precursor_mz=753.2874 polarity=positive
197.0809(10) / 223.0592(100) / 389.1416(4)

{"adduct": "[2M+Na]+", "formula": "C19H19N5O3", "fragments": "223.0592 C10H8N4NaO+", "smiles": "Cc1cc(NC(=O)NC(C)c2ccc3c(c2)OCO3)n(-c2ccccn2)n1", "instrument": "Bruker timsTOF Pro 2", "collision_energy": "60 eV", "ccs": "252.9"}
